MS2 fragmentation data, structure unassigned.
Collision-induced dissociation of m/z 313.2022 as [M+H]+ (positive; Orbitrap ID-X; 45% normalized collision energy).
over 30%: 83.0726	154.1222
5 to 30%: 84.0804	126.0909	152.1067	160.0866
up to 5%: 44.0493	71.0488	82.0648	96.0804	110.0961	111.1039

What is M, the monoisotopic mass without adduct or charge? 312.1950. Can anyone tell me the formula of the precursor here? C18H25N4O+. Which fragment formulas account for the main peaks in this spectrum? 154.1222 C9H16NO+, 152.1067 C9H14NO+, 126.0909 C7H12NO+, 84.0804 C5H10N+, 83.0726 C5H9N+. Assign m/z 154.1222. C9H16NO+. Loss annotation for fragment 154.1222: C9H9N3. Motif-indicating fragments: 84.0804 = tetrahydropyridinium (piperidine type). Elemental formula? C18H24N4O. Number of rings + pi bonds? 9. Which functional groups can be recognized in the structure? tertiary amine; benzene ring; piperidine; pyrimidine. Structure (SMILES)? Cc1ccc2ncnc(NC3CCN(C4CCOC4)CC3)c2c1.
